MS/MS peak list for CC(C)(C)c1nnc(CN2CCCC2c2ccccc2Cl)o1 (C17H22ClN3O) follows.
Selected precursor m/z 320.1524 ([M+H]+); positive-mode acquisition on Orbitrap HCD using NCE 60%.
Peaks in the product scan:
56.0495:5 / 68.0494:33 / 69.0572:29 / 115.0543:2 / 125.0152:73 / 128.0621:4 / 129.0699:48 / 130.0777:95 / 142.0778:5 / 147.0804:2 / 151.0310:2 / 158.0965:3 / 165.0467:100 / 166.0420:3 / 177.0467:3 / 194.0733:38
